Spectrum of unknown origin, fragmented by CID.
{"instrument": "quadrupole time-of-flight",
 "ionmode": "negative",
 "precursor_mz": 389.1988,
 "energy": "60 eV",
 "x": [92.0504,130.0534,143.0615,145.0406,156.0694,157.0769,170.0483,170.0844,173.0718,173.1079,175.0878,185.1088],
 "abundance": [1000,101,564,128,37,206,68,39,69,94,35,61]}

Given [M-H]-, one obtains M = 389.1988 + 1.0073 = 390.2061 Da.
With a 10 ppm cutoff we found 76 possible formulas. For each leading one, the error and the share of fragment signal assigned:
C23H26N4O2 +1.3 ppm, 100%
C20H27FN4O3 -1.6 ppm, 100%
C18H27ClN8 +3.5 ppm, 100%
Tie-break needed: C23H26N4O2 = C18H27ClN8 on fragment coverage. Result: C23H26N4O2 (+1.3 ppm, RDBE 13).
Explaining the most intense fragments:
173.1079 C11H13N2-, loss of C12H12N2O2
173.0718 C10H9N2O-, loss of C13H16N2O
157.0769 C10H9N2-, loss of C13H16N2O2
145.0406 C8H5N2O-, loss of C15H20N2O
143.0615 C9H7N2-, loss of C14H18N2O2
130.0534 C8H6N2-, loss of C15H19N2O2
92.0504 C6H6N-, loss of C17H19N3O2
Structural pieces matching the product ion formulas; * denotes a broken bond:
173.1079 *n1c(CCCC)nc2ccccc21
173.0718 *Nc1ccccc1C(=O)NC1CC1
92.0504 *Nc1ccccc1*
Solution: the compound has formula C23H26N4O2 and SMILES CCCCc1nc2ccccc2n1CC(=O)Nc1ccccc1C(=O)NC1CC1.
